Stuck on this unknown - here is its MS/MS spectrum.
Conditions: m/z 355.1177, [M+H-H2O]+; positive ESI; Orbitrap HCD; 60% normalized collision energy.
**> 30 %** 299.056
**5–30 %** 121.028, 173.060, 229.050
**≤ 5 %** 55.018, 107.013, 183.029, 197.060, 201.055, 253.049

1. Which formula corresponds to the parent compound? C20H20O7
2. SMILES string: CC(C)(O)CCc1c(O)cc(O)c2c(=O)c(O)c(-c3ccc(O)cc3)oc12
3. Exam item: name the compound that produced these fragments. Noricaritin
